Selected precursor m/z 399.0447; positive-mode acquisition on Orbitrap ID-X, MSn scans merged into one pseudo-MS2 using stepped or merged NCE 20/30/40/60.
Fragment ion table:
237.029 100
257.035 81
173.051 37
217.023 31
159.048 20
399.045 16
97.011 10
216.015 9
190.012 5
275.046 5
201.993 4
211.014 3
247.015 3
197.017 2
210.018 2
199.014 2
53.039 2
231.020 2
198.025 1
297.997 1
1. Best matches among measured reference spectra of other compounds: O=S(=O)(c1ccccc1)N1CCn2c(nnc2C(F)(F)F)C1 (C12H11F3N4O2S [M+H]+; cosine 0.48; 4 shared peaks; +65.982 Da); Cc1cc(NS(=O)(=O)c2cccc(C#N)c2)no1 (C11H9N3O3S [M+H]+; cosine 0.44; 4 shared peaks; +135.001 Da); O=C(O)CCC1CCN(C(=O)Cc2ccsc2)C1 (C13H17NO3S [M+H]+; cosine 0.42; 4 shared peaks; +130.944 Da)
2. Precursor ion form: [M+H]+
3. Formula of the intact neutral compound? C17H13F3N2O2S2
4. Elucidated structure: O=C(Cc1cccs1)OC1CN(c2nc3c(C(F)(F)F)cccc3s2)C1
